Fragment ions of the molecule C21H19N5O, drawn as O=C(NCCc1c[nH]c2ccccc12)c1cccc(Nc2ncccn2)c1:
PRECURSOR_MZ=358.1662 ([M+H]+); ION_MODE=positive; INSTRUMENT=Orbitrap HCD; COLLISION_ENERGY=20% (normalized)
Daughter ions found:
[358.166,158]
[341.140,56]
[215.093,73]
[198.066,1000]
[144.081,572]
